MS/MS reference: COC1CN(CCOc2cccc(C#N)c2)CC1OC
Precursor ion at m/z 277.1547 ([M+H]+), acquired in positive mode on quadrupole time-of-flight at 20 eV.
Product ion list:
**> 30 %** 213.103 [C13H13N2O+] 245.129 [C14H17N2O2+] 277.155 [C15H21N2O3+]
**5–30 %** 94.066 [C6H8N+] 219.113 [C12H15N2O2+]
**≤ 5 %** 71.050 [C4H7O+]
CCS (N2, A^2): 168.7
